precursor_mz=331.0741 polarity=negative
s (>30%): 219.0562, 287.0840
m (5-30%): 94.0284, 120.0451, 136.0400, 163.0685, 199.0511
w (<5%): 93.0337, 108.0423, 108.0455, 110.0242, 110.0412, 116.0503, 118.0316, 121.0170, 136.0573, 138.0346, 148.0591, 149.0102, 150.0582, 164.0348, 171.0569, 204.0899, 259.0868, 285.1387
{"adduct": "[M-H]-", "neutral_mass": "332.0808", "formula": "C16H13FN2O5", "fragments": "287.0840 C15H12FN2O3-, 219.0562 C14H7N2O-, 199.0511 C11H7N2O2-, 163.0685 C9H8FN2-, 136.0400 C7H6NO2-, 120.0451 C7H6NO-, 94.0284 C5H4NO-", "name": "5-{[1-(2-fluorophenyl)-2-oxopyrrolidin-3-yl]carbamoyl}furan-2-carboxylic acid", "smiles": "O=C(O)c1ccc(C(=O)NC2CCN(c3ccccc3F)C2=O)o1", "instrument": "Bruker timsTOF Pro 2", "collision_energy": "stepped 20/40/60 eV", "ccs": "184.6"}
